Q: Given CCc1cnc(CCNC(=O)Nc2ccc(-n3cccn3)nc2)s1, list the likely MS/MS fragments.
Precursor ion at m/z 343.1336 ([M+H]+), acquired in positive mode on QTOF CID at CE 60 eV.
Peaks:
Intense [30-100%]:
117.0578; 119.0244 [C6H3N2O+]; 125.0300 [C6H7NS+]; 128.0533 [C6H10NS+]; 133.0401 [C7H5N2O+]; 140.0534 [C7H10NS+]; 158.0481; 187.0623 [C9H7N4O+]
